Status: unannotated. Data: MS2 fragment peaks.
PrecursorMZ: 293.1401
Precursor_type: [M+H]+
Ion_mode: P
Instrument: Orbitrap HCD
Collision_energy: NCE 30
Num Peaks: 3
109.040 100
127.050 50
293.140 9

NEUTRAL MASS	292.1324
PRECURSOR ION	C17H17N4O+
FRAGMENTS	109.040 C5H5N2O+
FORMULA	C17H16N4O
RDBE	12
GROUPS	amide; benzene ring; pyridine; pyrazole
SMILES	Cn1ccc(C(=O)Nc2ccc(Cc3ccncc3)cc2)n1
